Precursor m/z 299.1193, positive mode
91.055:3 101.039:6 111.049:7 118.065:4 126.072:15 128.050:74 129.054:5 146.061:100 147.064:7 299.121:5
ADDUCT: [M+H]+
NEUTRAL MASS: 298.1118
CANDIDATE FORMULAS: C9H17ClF2N6O (-0.1 ppm), C17H15FN2O2 (+0.9 ppm), C15H20FO3P (-4.6 ppm), C12H15F5N2O (+5.3 ppm), C9H14N8O4 (-6.0 ppm); 38 CHNOPSFCl formulas within 10 ppm
FORMULA: C17H15FN2O2
FRAGMENTS: 126.072 C7H9FN+, 118.065 C8H8N+, 111.049 C6H6FN+
GROUPS: amide, lactam, benzene ring, aryl fluoride
SMILES: CN(C(=O)C1CC(=O)Nc2ccccc21)c1ccccc1F
INSTRUMENT: Bruker timsTOF Pro 2
COLLISION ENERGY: stepped 20/40/60 eV
CCS: 163.7
